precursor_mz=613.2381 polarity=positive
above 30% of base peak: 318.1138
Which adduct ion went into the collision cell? [2M+Na]+
Molecule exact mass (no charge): 295.1242
Which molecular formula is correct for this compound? C15H21NO3S
Which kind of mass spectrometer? Bruker timsTOF Pro 2
Collision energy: 40 eV
CCS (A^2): 228.8
